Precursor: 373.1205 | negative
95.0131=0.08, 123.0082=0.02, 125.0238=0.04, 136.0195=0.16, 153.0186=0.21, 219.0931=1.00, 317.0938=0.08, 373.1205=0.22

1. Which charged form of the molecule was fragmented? [M-H]-
2. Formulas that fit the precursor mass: C19H19FN2O5 (-0.1 ppm), C17H21F3N2O2S (+0.5 ppm), C14H22F4N2O3S (-2.5 ppm), C14H23ClN6O2S (-3.7 ppm); 58 CHNOPSFCl formulas within 5 ppm
3. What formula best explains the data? C19H19FN2O5
4. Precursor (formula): C19H18FN2O5-
5. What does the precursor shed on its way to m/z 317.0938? C3H4O
6. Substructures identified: alcohol; tertiary amine; benzene ring; piperidine; aryl fluoride
7. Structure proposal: O=c1cc(CO)oc(CN2CCC(c3noc4cc(F)ccc34)CC2)c1O
8. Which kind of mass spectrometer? Orbitrap ID-X
9. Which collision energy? NCE 20
